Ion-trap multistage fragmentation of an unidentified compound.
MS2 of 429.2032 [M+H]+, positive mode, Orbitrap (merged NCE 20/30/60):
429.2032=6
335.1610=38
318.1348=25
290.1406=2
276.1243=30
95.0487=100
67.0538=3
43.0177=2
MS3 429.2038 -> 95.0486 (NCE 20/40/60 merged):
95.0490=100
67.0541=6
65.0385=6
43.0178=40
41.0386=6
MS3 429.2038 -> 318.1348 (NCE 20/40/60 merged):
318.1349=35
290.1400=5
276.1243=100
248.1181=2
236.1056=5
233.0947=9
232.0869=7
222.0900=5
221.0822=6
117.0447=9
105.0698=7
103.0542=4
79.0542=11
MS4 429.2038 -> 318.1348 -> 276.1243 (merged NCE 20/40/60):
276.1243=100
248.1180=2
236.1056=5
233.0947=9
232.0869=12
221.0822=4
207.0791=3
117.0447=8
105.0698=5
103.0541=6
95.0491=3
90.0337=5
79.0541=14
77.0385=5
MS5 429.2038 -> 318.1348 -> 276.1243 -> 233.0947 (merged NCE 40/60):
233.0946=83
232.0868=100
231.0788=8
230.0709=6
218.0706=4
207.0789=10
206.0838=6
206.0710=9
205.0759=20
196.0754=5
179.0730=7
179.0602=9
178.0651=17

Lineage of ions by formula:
C24H25N6O2+ -(C18H18N6O)-> C6H7O+
C24H25N6O2+ -(C6H9NO)-> C18H16N5O+ -(C2H2O)-> C16H14N5+ -(CH3N2)-> C15H11N3+
Q: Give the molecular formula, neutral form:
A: C24H24N6O2
Q: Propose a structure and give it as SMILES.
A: Cc1ccc(CNC(=O)CCc2nnc3c4cc(-c5ccc(C)c(C)c5)nn4ccn23)o1
